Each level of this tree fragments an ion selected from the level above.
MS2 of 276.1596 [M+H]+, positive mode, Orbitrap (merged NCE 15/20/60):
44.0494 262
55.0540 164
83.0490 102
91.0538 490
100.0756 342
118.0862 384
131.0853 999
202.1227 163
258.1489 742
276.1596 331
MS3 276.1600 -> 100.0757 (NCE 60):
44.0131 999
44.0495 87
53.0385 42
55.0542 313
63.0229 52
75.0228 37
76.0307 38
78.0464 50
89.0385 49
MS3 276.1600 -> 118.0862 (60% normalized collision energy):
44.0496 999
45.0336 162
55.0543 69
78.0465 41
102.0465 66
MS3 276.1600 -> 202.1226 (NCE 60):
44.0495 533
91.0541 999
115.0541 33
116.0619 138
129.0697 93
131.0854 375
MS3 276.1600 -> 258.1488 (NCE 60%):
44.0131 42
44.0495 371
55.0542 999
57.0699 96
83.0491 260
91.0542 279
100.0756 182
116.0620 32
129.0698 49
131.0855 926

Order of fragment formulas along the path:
C16H22NO3+ -(C11H12O2)-> C5H10NO+
C16H22NO3+ -(C11H10O)-> C5H12NO2+
C16H22NO3+ -(C3H6O2)-> C13H16NO+
C16H22NO3+ -(H2O)-> C16H20NO2+
Give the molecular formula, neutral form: C16H21NO3. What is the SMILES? CC(NC(=O)C1CCc2ccccc2C1)C(C)C(=O)O.
